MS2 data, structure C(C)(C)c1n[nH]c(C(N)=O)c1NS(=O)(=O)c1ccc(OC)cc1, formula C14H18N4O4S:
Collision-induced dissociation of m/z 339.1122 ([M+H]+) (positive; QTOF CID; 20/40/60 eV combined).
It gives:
over 30%: 135.045; 136.051 [C6H6N3O+]; 153.078 [C6H9N4O+]; 168.101; 322.086 [C14H16N3O4S+]
5 to 30%: 77.039 [C6H5+]; 107.051 [C7H7O+]; 123.043; 124.087 [C6H10N3+]; 152.082 [C7H10N3O+]; 155.017 [C7H7O2S+]; 171.011 [C7H7O3S+]
Ion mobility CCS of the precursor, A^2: 171.9
